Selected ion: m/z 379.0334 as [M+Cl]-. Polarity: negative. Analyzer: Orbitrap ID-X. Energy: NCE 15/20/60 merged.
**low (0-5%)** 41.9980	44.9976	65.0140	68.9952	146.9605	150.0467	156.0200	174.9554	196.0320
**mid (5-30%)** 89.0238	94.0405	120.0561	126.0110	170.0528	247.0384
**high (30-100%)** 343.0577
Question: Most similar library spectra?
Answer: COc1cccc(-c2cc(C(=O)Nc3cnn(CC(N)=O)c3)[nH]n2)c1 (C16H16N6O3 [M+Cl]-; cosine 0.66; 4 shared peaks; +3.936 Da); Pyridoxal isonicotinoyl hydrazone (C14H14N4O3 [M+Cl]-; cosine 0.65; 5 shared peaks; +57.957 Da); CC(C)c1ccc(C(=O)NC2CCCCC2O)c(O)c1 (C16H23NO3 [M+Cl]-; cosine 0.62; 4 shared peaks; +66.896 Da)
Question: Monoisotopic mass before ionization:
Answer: 344.0652
Question: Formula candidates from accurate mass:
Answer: C15H7F3N6O (+1.9 ppm), C14H12ClF3N4O (-3.4 ppm), C13H12N8S2 (+4.0 ppm); 61 CHNOPSFCl formulas within 5 ppm
Question: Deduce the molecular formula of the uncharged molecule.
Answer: C14H12ClF3N4O
Question: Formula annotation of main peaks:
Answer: 343.0577 C14H11ClF3N4O-, 120.0561 C6H6N3-, 94.0405 C4H4N3-
Question: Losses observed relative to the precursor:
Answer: ClH (hydrogen chloride) to 343.0577
Question: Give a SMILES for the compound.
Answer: O=C(Nc1ccc(Cl)cc1)c1cnn2c1NCCC2C(F)(F)F
